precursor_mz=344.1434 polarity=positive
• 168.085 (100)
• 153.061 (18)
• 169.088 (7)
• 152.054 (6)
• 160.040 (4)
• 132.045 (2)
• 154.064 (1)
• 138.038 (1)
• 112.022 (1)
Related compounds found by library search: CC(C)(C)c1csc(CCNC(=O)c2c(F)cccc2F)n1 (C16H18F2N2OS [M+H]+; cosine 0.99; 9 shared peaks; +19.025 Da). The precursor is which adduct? [M+H]+. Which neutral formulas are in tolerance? C14H24ClF2NO4 (-0.2 ppm), C18H21N3O2S (+2.0 ppm), C10H17N9O5 (+2.5 ppm), C10H17F4N7O2 (-5.4 ppm), C14H17N9S (+9.8 ppm); 60 CHNOPSFCl formulas within 10 ppm. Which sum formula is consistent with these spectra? C18H21N3O2S. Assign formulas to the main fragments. 168.085 C9H14NS+; 160.040 C9H6NO2+; 153.061 C8H11NS+; 152.054 C8H10NS+. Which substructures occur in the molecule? amide; benzene ring; thiazole. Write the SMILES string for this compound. C(C)(NC(=O)Cc1noc2ccccc12)c1nc(C(C)(C)C)cs1. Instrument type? Bruker timsTOF Pro 2. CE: 40 eV. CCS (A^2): 182.2.
